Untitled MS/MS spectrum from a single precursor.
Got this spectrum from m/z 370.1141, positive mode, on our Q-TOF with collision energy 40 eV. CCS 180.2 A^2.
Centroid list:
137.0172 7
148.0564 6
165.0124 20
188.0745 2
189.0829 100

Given [M+H]+, one obtains M = 370.1141 - 1.0073 = 369.1068 Da.
Of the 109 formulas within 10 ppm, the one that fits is C18H16FN5OS (+2.3 ppm, RDBE 13).
Fragment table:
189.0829 C11H10FN2+, loss of C7H7N3OS
165.0124 C7H5N2OS+, loss of C11H12FN3
148.0564 C9H7FN+, loss of C9H10N4OS
137.0172 C6H5N2S+, loss of C12H12FN3O
Which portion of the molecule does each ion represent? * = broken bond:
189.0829 *C(c1ccccc1F)c1nccn1C
165.0124 *C(=O)Cc1cn2ccsc2n1
137.0172 *Cc1cn2ccsc2n1
Conclusion: N-[(2-fluorophenyl)(1-methyl-1H-imidazol-2-yl)methyl]-2-{imidazo[2,1-b][1,3]thiazol-6-yl}acetamide, C18H16FN5OS, Cn1ccnc1C(NC(=O)Cc1cn2ccsc2n1)c1ccccc1F.
